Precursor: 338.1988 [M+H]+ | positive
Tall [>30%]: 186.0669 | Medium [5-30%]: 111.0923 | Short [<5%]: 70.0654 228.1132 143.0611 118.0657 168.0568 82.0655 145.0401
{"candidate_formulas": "C18H28ClN3O (-1.7 ppm), C19H23N5O (+3.7 ppm), C14H23F4N5 (+7.6 ppm); 21 CHNOPSFCl formulas within 10 ppm", "formula": "C19H23N5O", "groups": "nitrile; urea; benzene ring; pyrazole", "smiles": "CC(C)n1nc(-c2ccccc2)cc1NC(=O)N(CCC#N)C1CC1", "name": "3-(2-cyanoethyl)-3-cyclopropyl-1-[3-phenyl-1-(propan-2-yl)-1H-pyrazol-5-yl]urea", "instrument": "Bruker timsTOF Pro 2", "collision_energy": "40 eV", "ccs": "186.1"}
